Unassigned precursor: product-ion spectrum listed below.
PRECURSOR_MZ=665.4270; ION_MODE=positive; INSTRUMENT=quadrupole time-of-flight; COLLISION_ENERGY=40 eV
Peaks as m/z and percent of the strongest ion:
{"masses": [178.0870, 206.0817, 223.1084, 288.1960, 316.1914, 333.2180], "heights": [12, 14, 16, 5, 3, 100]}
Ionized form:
[2M+H]+
Which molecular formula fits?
C19H28N2O3
SMILES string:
CN(C(=O)COc1ccc(CC(N)=O)cc1)C1CCCCCCC1
